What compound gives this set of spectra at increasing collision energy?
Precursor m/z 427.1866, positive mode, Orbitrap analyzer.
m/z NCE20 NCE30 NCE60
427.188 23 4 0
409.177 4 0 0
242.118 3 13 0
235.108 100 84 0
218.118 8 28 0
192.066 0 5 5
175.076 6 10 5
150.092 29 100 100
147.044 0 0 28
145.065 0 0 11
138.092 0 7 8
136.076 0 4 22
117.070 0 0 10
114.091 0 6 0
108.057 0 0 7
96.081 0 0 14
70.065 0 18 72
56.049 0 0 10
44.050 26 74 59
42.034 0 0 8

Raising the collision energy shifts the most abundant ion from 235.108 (C12H15N2O3+) to 150.092 (C9H12NO+).
What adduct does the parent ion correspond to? [M+H]+. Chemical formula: C23H26N2O6. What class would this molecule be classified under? Piperidines / Phenylpiperidines. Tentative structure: COc1ccc(N2CC(CN3CCC(O)(c4ccc5c(c4)OCO5)CC3)OC2=O)cc1. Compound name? Panamesine.
